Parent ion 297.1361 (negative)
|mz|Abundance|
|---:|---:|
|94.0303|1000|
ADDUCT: [M-H]-
NEUTRAL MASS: 298.1430
FORMULA: C16H18N4O2
FRAGMENTS: 94.0303 C5H4NO-
SMILES: Cc1ccncc1NC(=O)N1CCC(Oc2cccnc2)C1
NAME: N-(4-methylpyridin-3-yl)-3-(pyridin-3-yloxy)pyrrolidine-1-carboxamide
INSTRUMENT: Bruker timsTOF Pro 2
COLLISION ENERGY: 60 eV
CCS: 175.7
